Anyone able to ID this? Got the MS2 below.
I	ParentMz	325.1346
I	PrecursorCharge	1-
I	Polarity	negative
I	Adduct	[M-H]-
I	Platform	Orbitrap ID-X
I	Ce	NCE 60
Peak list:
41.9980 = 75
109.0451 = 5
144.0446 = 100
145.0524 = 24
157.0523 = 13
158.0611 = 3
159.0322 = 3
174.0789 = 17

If [M-H]- is correct, the neutral compound is 325.1346 + 1.0073 = 326.1419 Da.
Accurate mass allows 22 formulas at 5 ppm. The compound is C19H19FN2O2 (-3.6 ppm, 11 rings plus double bonds).
Fragment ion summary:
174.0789 C10H10N2O-, loss of C9H8FO
157.0523 C10H7NO-, loss of C9H11FNO
145.0524 C9H7NO-, loss of C10H11FNO
144.0446 C9H6NO-, loss of C10H12FNO
41.9980 CNO-, loss of C18H18FNO; cyanate
Interpreted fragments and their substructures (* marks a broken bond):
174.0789 *NCCc1c[nH]c2ccc(O*)cc12
157.0523 *CCc1c[nH]c2ccc(O*)cc12
145.0524 *c1c[nH]c2ccc(OC)cc12
144.0446 *c1c[nH]c2ccc(OC)cc12
All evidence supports C19H19FN2O2 with the connectivity COc1ccc2[nH]cc(CCNC(=O)Cc3ccc(F)cc3)c2c1.
